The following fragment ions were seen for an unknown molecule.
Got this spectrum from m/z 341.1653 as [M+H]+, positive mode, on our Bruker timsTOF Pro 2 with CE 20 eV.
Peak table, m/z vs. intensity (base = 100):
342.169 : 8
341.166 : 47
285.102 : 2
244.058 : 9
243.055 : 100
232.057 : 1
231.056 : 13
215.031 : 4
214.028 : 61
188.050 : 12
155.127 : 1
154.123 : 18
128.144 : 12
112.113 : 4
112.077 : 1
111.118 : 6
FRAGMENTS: 243.055 C8H11N4O3S+, 154.123 C9H16NO+, 128.144 C8H18N+, 112.113 C7H14N+, 111.118 C8H15+
FORMULA: C15H24N4O3S
RDBE: 6
GROUPS: sulfonamide, urea, pyridine
NAME: 3,3-dimethyl-N-[5-(methylsulfamoyl)pyridin-2-yl]-2-(propan-2-yl)azetidine-1-carboxamide
SMILES: CNS(=O)(=O)c1ccc(NC(=O)N2CC(C)(C)C2C(C)C)nc1
